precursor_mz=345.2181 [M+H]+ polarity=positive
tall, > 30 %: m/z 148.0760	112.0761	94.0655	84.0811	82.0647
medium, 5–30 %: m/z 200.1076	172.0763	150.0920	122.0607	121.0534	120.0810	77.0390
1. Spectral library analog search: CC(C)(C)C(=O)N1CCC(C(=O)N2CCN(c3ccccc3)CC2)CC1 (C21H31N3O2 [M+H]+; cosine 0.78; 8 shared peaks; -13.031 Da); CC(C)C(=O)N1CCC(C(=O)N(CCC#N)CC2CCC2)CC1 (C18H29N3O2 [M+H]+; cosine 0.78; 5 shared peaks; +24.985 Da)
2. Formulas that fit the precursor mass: C18H33O4P (-2.4 ppm), C20H28N2O3 (+2.4 ppm), C18H27F3N2O (+9.5 ppm); 26 CHNOPSFCl formulas within 10 ppm
3. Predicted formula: C20H28N2O3
4. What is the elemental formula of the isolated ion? C20H29N2O3+
5. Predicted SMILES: CC(C)(C)C(=O)N1CCC(C(=O)Nc2ccc3c(c2)CCCO3)CC1
6. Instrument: Bruker timsTOF Pro 2
7. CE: 60 eV
8. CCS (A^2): 188.9
